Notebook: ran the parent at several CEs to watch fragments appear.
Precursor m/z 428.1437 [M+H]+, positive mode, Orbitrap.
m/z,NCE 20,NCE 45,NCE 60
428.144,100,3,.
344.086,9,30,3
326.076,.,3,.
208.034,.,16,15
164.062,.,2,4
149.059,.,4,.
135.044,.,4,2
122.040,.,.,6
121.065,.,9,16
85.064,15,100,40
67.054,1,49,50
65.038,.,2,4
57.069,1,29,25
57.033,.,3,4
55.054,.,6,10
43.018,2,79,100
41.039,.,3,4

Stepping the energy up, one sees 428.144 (C22H23FN3O3S+) lose its lead to 43.018 (C2H3O+).
Formula: C22H22FN3O3S
Smiles: COc1cccc(C(=O)CSc2nnc(-c3ccc(F)cc3)n2CC2CCCO2)c1
